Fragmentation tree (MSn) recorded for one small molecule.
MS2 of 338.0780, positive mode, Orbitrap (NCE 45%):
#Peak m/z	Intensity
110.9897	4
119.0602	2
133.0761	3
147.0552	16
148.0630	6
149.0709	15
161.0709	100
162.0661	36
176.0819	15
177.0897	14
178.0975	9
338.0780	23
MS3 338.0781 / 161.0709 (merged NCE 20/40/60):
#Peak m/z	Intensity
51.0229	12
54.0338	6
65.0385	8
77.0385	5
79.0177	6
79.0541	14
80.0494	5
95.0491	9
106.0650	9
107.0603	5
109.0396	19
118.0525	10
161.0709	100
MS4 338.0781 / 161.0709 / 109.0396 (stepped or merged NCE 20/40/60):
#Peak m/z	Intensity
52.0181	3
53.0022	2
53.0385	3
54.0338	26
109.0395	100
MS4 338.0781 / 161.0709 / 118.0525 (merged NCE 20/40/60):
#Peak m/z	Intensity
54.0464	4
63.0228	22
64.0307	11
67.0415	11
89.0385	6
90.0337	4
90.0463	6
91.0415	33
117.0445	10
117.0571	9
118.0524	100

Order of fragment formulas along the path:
C12H15F3N3O3S+, minus C3H6F3NO2S gives C9H9N2O+, minus C4H4 gives C5H5N2O+
C12H15F3N3O3S+, minus C3H6F3NO2S gives C9H9N2O+, minus C2H3O gives C7H6N2+
ADDUCT	[M+H]+
FORMULA	C12H14F3N3O3S
SMILES	Cn1nccc1-c1ccc(CNS(=O)(=O)CCC(F)(F)F)o1
